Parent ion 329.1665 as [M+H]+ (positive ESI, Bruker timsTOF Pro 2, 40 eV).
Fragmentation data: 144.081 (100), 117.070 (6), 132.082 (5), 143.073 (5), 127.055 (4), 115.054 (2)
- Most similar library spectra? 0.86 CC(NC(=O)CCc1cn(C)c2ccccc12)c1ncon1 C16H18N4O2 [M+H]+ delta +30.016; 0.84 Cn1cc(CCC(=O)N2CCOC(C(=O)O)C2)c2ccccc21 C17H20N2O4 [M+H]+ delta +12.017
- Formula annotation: C19H21FN2O2
- Which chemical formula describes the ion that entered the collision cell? C19H22FN2O2+
- What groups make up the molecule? alcohol, secondary amine, benzene ring, indole, aryl fluoride
- Which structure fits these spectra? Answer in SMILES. c1cc(F)ccc1OCC(O)CNCCc1c[nH]c2ccccc12
